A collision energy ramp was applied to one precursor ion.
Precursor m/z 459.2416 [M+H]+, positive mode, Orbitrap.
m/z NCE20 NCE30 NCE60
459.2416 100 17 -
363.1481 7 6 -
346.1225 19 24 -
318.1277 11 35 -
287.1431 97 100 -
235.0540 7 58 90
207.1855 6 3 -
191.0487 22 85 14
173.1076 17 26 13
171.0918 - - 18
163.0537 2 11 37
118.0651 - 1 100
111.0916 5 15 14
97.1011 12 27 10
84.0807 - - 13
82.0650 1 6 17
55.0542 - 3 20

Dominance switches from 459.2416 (C24H35N4O3S+) to 118.0651 (C8H8N+) across the collision energy range.
Fragments: 346.1225 C17H20N3O3S+, 191.0487 C6H11N2O3S+, 173.1076 C11H13N2+, 171.0918 C11H11N2+, 163.0537 C5H11N2O2S+, 118.0651 C8H8N+, 111.0916 C6H11N2+, 97.1011 C7H13+
Formula: C24H34N4O3S
Smiles: C1CC(C(=O)NC2CCCCCC2)CCN1S(=O)(=O)c1c(C)nn(-c2ccccc2)c1C
